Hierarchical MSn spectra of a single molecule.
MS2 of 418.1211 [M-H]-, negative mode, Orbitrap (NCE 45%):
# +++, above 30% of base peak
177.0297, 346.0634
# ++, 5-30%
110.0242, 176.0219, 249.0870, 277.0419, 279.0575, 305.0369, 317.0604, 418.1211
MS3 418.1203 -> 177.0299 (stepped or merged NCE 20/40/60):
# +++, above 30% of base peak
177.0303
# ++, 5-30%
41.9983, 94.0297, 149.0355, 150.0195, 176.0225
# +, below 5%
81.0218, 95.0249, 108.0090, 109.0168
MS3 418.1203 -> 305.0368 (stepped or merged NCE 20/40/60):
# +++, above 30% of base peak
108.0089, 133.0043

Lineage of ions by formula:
C20H18F2N3O5- -(C12H13F2NO2)-> C8H5N2O3-
{"formula": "C20H19F2N3O5", "class": "Pyridines and derivatives / Pyridinecarboxylic acids and derivatives", "name": "Dolutegravir", "smiles": "CC1CCOC2Cn3cc(C(=O)NCc4ccc(F)cc4F)c(=O)c(O)c3C(=O)N12"}
